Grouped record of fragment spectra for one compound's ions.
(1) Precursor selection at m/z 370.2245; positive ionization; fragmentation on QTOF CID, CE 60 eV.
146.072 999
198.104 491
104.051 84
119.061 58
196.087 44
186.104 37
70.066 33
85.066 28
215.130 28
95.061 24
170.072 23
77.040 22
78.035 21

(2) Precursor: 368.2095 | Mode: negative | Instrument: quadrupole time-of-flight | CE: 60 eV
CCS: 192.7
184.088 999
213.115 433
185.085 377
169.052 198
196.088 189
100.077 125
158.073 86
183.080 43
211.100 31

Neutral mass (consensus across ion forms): 369.2172 from 370.2245 as [M+H]+, 369.2168 from 368.2095 as [M-H]-
1. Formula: C20H27N5O2
2. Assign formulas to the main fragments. from the [M+H]+ precursor, 198.104 C12H12N3+; 196.087 C12H10N3+; 146.072 C8H8N3+; 119.061 C7H7N2+; 104.051 C7H6N+
3. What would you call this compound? 3-methyl-N-{3-oxo-3-[2-(3-phenyl-1H-1,2,4-triazol-5-yl)pyrrolidin-1-yl]propyl}butanamide
4. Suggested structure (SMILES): CC(C)CC(=O)NCCC(=O)N1CCCC1c1nc(-c2ccccc2)n[nH]1
